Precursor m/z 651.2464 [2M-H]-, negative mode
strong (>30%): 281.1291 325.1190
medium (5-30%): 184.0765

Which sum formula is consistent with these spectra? C18H18N2O4
Proposed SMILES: c1cc(-c2cncc(C(=O)N3CCC(C(=O)O)C3)c2)ccc1OC
What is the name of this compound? 1-[5-(4-methoxyphenyl)pyridine-3-carbonyl]pyrrolidine-3-carboxylic acid
Instrument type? Bruker timsTOF Pro 2
Collision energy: stepped 20/40/60 eV
CCS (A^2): 256.1
